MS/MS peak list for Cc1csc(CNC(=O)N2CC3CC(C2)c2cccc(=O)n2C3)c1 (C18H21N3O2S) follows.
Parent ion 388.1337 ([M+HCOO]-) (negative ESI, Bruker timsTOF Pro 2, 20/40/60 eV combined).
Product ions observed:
94.0300(3.5)|108.0444(5.0)|120.0438(6.6)|146.0613(24.8)|179.0819(6.3)|189.1023(30.6)|342.1281(100.0)
CCS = 186.9
